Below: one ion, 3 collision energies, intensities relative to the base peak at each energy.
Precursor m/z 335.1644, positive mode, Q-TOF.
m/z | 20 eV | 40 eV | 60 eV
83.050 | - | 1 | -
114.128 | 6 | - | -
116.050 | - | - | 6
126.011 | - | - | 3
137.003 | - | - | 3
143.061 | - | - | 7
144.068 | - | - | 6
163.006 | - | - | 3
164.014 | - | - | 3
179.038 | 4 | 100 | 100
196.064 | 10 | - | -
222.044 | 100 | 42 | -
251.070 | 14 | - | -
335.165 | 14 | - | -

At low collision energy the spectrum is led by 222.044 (C10H9ClN3O+); at high energy, 179.038 (C9H8ClN2+) takes over.
Question: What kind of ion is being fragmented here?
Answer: [M+H]+
Question: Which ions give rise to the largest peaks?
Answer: 251.070 C11H12ClN4O+, 222.044 C10H9ClN3O+, 196.064 C9H11ClN3+, 179.038 C9H8ClN2+
Question: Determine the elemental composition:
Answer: C17H23ClN4O
Question: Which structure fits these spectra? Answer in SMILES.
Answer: Cn1c(CNC(=O)N2CC(C)(C)C2(C)C)nc2cccc(Cl)c21
